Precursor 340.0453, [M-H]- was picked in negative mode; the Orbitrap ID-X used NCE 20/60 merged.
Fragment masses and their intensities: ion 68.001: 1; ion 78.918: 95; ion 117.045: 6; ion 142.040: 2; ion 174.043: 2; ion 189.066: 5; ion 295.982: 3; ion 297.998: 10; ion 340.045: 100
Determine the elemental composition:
C17H16BrN3
Formula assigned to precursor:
C17H15BrN3-
Main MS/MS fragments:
297.998 C14H9BrN3-; 78.918 Br-
Propose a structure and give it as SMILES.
CC(C)Nc1nc(-c2ccc(Br)cc2)nc2ccccc12
